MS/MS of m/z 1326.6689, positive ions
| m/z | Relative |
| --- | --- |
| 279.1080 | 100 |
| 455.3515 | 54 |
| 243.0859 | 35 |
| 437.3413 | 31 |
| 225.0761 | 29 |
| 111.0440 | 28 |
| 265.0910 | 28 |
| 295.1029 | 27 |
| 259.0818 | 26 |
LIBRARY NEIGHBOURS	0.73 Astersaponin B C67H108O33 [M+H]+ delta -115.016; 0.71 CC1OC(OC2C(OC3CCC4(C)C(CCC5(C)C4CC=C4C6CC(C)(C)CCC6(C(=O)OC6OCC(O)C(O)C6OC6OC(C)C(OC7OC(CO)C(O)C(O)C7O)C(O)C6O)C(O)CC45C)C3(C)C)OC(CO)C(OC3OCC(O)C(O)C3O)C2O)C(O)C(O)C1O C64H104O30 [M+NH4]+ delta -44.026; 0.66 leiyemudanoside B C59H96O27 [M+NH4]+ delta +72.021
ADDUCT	[M+NH4]+
FORMULA	C62H100O29
PRECURSOR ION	C62H104NO29+
FRAGMENTS	295.1029 C11H19O9+; 279.1080 C11H19O8+; 265.0910 C10H17O8+
RDBE	13
CLASS	Lipids and lipid-like molecules > Prenol lipids > Terpene glycosides
NP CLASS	Terpenoids; Triterpenoids
NAME	Astersaponin F
SMILES	CC1OC(OC2C(OC(=O)C34CCC(C)(C)CC3C3=CCC5C6(C)CCC(OC7OC(COC8OCC(O)C(O)C8O)C(O)C(O)C7O)C(C)(C)C6CCC5(C)C3(C)CC4O)OCC(O)C2O)C(O)C(O)C1OC1OCC(O)C(OC2OCC(O)C(O)C2O)C1O
REPORTED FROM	Aster tataricus
INSTRUMENT	Orbitrap ID-X
COLLISION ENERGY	NCE 15%
